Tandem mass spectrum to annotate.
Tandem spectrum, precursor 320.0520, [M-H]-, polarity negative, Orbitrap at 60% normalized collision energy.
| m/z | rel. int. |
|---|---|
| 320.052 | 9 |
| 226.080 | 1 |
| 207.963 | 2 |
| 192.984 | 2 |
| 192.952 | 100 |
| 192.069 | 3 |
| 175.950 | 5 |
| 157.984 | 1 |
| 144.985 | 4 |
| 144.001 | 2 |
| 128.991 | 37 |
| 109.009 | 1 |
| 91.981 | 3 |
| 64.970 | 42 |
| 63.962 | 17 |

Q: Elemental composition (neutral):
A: C13H17ClFNO3S
Q: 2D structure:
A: CC1(CNS(=O)(=O)c2ccc(F)c(Cl)c2)CCOCC1
Q: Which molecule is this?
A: 3-CHLORO-4-FLUORO-N-[(4-METHYLOXAN-4-YL)METHYL]BENZENE-1-SULFONAMIDE
